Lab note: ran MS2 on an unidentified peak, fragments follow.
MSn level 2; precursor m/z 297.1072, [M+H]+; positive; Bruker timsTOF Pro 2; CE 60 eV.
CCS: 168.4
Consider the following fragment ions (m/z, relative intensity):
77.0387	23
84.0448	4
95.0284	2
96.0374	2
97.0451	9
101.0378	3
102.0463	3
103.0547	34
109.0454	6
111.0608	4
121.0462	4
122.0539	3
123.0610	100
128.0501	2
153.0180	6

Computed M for [M+H]+: 297.1072 - 1.0073 = 296.0999
Elemental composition C14H17FN2O2S (+1.5 ppm, RDBE 7), picked from 41 formulas within 10 ppm.
Reading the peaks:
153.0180 C8H6FS+, loss of C6H12N2O2
123.0610 C8H8F+, loss of C6H10N2O2S
103.0547 C8H7+, loss of C6H11FN2O2S
97.0451 C6H6F+, loss of C8H12N2O2S
77.0387 C6H5+, loss of C8H13FN2O2S; phenyl
The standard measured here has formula C14H17FN2O2S and structure CSCc1cc(F)ccc1CNC(=O)C1CCC(=O)N1.
